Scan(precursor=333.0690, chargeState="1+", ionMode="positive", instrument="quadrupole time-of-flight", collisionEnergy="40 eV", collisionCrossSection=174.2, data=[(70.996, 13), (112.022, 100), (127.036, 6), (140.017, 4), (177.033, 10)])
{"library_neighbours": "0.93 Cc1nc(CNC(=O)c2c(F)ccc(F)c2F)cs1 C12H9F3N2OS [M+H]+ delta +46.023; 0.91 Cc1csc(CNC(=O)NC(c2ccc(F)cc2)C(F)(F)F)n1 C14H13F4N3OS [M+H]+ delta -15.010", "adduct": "[M+H]+", "candidate_formulas": "C16H16ClF3S (+1.2 ppm), C14H12F4N2OS (+3.2 ppm), C12H14F5O3P (+5.0 ppm), C12H16ClF3O5 (-6.4 ppm), C11H17ClN6S2 (-8.3 ppm); 102 CHNOPSFCl formulas within 10 ppm", "formula": "C14H12F4N2OS", "fragments": "140.017 C6H6NOS+", "groups": "amide, benzene ring, thiazole, trifluoromethyl, aryl fluoride", "name": "2-(2-methyl-1,3-thiazol-4-yl)-N-[2,2,2-trifluoro-1-(4-fluorophenyl)ethyl]acetamide", "smiles": "c1cc(F)ccc1C(NC(=O)Cc1csc(C)n1)C(F)(F)F"}
